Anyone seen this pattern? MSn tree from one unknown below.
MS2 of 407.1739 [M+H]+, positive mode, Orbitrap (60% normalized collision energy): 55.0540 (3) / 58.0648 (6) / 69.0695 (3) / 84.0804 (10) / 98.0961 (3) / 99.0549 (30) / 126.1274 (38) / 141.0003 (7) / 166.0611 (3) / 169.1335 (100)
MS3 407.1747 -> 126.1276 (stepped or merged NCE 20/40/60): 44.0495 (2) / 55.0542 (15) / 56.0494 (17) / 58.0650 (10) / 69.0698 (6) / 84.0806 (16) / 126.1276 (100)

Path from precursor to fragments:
C19H27N4O4S+ -(C11H11N3O4S)-> C8H16N+
{"formula": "C19H26N4O4S", "smiles": "CC1CCN(CCNC(=O)c2nc(CCS(=O)(=O)c3ccccc3)no2)CC1", "name": "3-[2-(BENZENESULFONYL)ETHYL]-N-[2-(4-METHYLPIPERIDIN-1-YL)ETHYL]-1,2,4-OXADIAZOLE-5-CARBOXAMIDE"}
